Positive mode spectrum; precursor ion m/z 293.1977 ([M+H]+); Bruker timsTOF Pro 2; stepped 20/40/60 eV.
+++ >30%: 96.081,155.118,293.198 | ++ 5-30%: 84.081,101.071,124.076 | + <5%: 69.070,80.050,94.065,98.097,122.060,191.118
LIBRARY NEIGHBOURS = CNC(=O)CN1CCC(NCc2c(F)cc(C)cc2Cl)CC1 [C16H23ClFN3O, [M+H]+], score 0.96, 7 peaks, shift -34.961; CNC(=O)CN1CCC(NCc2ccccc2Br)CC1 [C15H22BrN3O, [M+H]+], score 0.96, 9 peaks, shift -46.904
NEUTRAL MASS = 292.1899
CANDIDATE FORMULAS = C15H24N4O2 (+1.7 ppm), C13H29N2O3P (-4.0 ppm), C14H29ClN2O2 (-4.6 ppm), C8H21FN10O (+7.0 ppm), C12H28N4O2S (-9.8 ppm); 10 CHNOPSFCl formulas within 10 ppm
FORMULA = C15H24N4O2
PRECURSOR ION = C15H25N4O2+
FRAGMENTS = 155.118 C8H15N2O+; 124.076 C7H10NO+; 101.071 C4H9N2O+; 96.081 C6H10N+; 84.081 C5H10N+
DIAGNOSTIC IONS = 84.081 = tetrahydropyridinium (piperidine type)
SMILES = CNC(=O)CN1CCC(NCc2cccc(OC)n2)CC1
